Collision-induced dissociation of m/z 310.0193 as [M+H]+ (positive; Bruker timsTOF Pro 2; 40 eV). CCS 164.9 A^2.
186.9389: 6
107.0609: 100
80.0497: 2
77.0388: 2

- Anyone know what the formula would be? C12H12BrN3O2
- What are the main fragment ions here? 186.9389 C6H4BrO2+; 107.0609 C6H7N2+
- SMILES: Cc1cc(Br)oc1C(=O)NCCc1ccnnc1
